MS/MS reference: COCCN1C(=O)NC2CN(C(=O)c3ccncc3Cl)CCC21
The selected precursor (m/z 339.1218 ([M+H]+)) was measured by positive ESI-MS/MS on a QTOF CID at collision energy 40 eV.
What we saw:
84.0818 5% "C5H10N+" / 97.0403 4% "C4H5N2O+" / 99.0556 2% "C4H7N2O+" / 111.9955 8% "C5H3ClN+" / 125.0716 13% "C6H9N2O+" / 139.9905 100% "C6H3ClNO+" / 151.0873 4% "C8H11N2O+" / 209.0489 2% "C10H10ClN2O+" / 221.0484 15% "C11H10ClN2O+" / 307.0965 20% "C14H16ClN4O2+"
Ion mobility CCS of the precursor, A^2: 170.9
